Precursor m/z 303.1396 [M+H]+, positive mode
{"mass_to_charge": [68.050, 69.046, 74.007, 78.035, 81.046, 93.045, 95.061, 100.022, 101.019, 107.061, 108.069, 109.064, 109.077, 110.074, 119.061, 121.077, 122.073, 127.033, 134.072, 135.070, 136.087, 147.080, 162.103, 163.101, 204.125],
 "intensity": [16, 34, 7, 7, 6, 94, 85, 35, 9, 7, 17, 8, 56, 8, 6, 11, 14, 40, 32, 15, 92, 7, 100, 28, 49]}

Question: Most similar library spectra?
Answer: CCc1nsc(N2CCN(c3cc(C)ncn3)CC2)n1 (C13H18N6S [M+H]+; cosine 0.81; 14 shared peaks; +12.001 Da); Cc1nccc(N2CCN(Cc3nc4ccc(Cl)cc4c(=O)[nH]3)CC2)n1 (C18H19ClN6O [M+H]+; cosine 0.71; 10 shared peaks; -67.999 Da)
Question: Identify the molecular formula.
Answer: C14H18N6S
Question: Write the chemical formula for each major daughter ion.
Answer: 162.103 C9H12N3+; 136.087 C7H10N3+; 127.033 C5H7N2S+; 95.061 C5H7N2+; 93.045 C5H5N2+
Question: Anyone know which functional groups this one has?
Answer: piperazine, pyrimidine
Question: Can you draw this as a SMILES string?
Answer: Cc1nccc(N2CCN(c3nc(C4CC4)ns3)CC2)n1
Question: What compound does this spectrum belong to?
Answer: 4-[4-(3-cyclopropyl-1,2,4-thiadiazol-5-yl)piperazin-1-yl]-2-methylpyrimidine
Question: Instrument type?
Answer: Bruker timsTOF Pro 2
Question: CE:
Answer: 60 eV
Question: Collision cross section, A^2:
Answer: 174.8
